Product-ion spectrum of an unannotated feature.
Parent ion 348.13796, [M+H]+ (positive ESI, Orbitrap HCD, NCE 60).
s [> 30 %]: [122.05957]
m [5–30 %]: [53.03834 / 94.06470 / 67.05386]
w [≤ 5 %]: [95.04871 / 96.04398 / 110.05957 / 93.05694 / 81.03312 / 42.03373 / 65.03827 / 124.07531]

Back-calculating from [M+H]+, 348.13796 - 1.0073 yields a neutral mass of 347.1307 Da.
36 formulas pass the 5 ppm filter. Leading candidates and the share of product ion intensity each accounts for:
C15H15F2N7O +0.2 ppm, 100%
C17H21N3O3S +0.9 ppm, 100%
C25H17NO -1.0 ppm, 100%
Fragment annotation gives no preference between C17H21N3O3S and C25H17NO; C17H21N3O3S is the formula (+0.9 ppm, RDBE 9).
What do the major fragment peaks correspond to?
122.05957 C7H8NO+, loss of C10H14N2O2S
94.06470 C6H8N+, loss of C11H14N2O3S
67.05386 C5H7+, loss of C12H15N3O3S
53.03834 C4H5+, loss of C13H17N3O3S
Bond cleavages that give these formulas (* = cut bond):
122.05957 *Cc1ccc(OC)nc1
94.06470 *Cc1ccc(*)nc1
The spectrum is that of N-{1-[(6-METHOXYPYRIDIN-3-YL)METHYL]PYRROLIDIN-3-YL}BENZENESULFONAMIDE, C17H21N3O3S, SMILES C1CN(Cc2ccc(OC)nc2)CC1NS(=O)(=O)c1ccccc1.
